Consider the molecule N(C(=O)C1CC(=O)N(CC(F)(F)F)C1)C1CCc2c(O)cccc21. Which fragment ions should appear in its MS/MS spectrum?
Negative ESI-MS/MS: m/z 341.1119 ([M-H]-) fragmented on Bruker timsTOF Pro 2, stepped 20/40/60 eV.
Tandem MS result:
131.0514 100
341.1125 90 C16H16F3N2O3-
98.0253 75 C4H4NO2-
230.0821 30 C13H12NO3-
130.0428 22 C9H6O-
189.0483 16 C7H7F2N2O2-
321.1064 11 C16H15F2N2O3-
103.0558 6 C8H7-
70.0312 3 C3H4NO-
110.0246 3 C5H4NO2-
102.0472 2 C8H6-
